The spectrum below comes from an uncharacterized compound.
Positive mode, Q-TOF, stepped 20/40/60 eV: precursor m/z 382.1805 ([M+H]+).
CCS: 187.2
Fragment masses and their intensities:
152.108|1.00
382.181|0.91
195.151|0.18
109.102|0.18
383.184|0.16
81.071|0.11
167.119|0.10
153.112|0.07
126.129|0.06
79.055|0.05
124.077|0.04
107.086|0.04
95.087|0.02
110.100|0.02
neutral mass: 381.1722
precursor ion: C18H28N3O4S+
fragments: 195.151 C11H19N2O+, 152.108 C9H14NO+, 109.102 C8H13+
formula: C18H27N3O4S
rdbe: 7
groups: aniline nitrogen; sulfonamide; urea; benzene ring; piperidine
smiles: CS(=O)(=O)Nc1ccc(OCCNC(=O)N2CCC3(CCC3)CC2)cc1
